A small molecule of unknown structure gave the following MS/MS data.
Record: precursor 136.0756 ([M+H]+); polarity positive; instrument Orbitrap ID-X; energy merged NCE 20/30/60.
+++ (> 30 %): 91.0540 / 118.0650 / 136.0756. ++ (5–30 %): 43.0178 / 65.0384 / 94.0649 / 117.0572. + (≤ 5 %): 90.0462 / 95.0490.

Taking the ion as [M+H]+, the neutral mass is 136.0756 - 1.0073 = 135.0683 Da.
C8H9NO is the only composition matching at 5 ppm (delta -0.7 ppm, RDBE 5).
Main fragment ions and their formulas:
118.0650 C8H8N+, loss of water (H2O)
117.0572 C8H7N+, loss of H3O
94.0649 C6H8N+, loss of C2H2O
91.0540 C7H7+, loss of CH3NO
43.0178 C2H3O+, loss of C6H7N
Observed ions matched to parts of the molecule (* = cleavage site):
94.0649 *c1ccccc1N
The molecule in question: 2'-Aminoacetophenone (C8H9NO), SMILES CC(=O)c1ccccc1N.
Has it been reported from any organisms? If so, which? Vitis vinifera, Castanopsis cuspidata
